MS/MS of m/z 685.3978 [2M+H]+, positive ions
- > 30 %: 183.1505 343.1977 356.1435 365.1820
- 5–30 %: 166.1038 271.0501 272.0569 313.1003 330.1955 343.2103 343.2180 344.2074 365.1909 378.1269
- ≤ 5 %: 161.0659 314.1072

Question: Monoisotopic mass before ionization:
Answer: 342.1943
Question: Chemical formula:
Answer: C20H26N2O3
Question: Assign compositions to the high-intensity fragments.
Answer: 183.1505 C10H19N2O+
Question: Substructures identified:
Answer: amide, lactam, phenol, benzene ring, piperidine
Question: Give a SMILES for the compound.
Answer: O=C(C1CCc2cccc(O)c21)N1CCC(N2CCCCC2=O)CC1
Question: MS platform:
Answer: Bruker timsTOF Pro 2
Question: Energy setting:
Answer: 20/40/60 eV combined
